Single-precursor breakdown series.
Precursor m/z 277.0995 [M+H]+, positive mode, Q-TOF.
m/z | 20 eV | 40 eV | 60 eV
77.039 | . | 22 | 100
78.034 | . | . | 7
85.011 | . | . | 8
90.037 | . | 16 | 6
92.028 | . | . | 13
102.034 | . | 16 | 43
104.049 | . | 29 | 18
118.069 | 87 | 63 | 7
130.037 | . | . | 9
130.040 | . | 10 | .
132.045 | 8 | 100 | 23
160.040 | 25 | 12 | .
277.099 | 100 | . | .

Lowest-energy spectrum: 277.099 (C14H17N2O2S+) on top. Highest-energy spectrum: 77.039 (C6H5+) on top.
1. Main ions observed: 160.040 C9H6NO2+; 132.045 C8H6NO+; 118.069 C5H12NS+; 104.049 C7H6N+; 102.034 C7H4N+; 90.037 C3H8NS+; 77.039 C6H5+
2. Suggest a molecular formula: C14H16N2O2S
3. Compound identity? 2-(1,2-benzoxazol-3-yl)-1-(1,4-thiazepan-4-yl)ethan-1-one
4. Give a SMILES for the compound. O=C(Cc1noc2ccccc12)N1CCCSCC1
